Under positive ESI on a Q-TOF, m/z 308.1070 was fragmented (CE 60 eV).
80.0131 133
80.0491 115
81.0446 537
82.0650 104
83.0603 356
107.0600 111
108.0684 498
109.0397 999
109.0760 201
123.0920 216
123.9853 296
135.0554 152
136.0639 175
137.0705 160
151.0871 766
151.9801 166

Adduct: [M+H]+
Formula: C14H17N3O3S
Fragments: 151.0871 C8H11N2O+, 109.0397 C5H5N2O+, 81.0446 C4H5N2+
Smiles: c1sc(NC(=O)c2cc(C(C)C)nn2C)cc1C(=O)OC
